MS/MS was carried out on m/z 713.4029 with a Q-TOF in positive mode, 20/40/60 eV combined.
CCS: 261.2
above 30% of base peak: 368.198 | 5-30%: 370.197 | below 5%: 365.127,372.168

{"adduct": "[2M+Na]+", "formula": "C16H31N3O3S", "fragments": "368.198 C16H31N3NaO3S+", "rdbe": "3"}
